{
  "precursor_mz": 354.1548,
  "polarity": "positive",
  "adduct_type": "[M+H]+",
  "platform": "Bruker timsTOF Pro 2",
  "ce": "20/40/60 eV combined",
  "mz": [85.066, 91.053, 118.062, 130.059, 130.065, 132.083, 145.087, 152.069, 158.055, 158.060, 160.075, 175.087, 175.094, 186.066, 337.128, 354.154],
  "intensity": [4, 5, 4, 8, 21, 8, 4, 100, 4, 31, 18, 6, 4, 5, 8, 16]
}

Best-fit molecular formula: C18H19N5O3
Annotated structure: COc1ccc2nc(O)c(C(=O)N3CCN(c4ncc[nH]4)CC3)cc2c1
What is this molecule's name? 3-[4-(1H-imidazol-2-yl)piperazine-1-carbonyl]-6-methoxyquinolin-2-ol
